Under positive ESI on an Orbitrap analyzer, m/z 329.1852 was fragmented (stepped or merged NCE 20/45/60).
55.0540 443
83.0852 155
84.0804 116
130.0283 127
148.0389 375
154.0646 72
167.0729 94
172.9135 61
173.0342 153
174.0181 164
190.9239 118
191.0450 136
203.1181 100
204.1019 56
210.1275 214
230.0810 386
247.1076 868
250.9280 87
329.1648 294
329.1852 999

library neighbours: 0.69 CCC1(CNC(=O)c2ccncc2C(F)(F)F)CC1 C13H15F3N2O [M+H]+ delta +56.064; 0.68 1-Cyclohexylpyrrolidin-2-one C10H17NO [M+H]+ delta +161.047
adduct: [M+H]+
formula: C19H24N2O3
precursor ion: C19H25N2O3+
fragments: 247.1076 C13H15N2O3+, 230.0810 C13H12NO3+, 174.0181 C9H4NO3+, 148.0389 C8H6NO2+, 55.0540 C4H7+
groups: amide; imide; benzene ring
smiles: CC(C)CN1C(=O)c2ccc(C(=O)NC3CCCCC3)cc2C1=O
